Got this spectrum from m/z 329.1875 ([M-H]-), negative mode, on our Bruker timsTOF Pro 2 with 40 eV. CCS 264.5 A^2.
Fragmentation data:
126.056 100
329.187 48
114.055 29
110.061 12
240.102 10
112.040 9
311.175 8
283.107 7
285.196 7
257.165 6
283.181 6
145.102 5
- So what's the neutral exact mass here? 330.1943
- What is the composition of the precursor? C19H25N2O3-
- What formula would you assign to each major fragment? 240.102 C15H14NO2-; 126.056 C6H8NO2-; 114.055 C5H8NO2-; 112.040 C5H6NO2-; 110.061 C6H8NO-
- Peak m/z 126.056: C6H8NO2-
- What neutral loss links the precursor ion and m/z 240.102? C4H11NO
- What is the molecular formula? C19H26N2O3
- Degree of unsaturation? 8
- Which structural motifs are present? carboxylic acid; amide; tertiary amine; benzene ring; pyrrolidine
- Identify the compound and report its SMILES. O=C(CN1CCCC1C(=O)O)NCC1(c2ccccc2)CCCC1
